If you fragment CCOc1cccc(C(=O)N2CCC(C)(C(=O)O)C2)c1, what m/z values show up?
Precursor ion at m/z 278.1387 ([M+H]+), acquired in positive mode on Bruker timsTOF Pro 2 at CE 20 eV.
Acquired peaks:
112.076:0.021 C6H10NO+
121.065:0.024 C8H9O+
149.060:1.000 C9H9O2+
232.134:0.076 C14H18NO2+
278.139:0.357 C15H20NO4+
